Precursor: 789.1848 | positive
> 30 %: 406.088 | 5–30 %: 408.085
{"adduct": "[2M+Na]+", "neutral_mass": "383.0973", "formula": "C16H21N3O4S2", "rdbe": "8", "instrument": "Bruker timsTOF Pro 2", "collision_energy": "40 eV", "ccs": "268.8"}
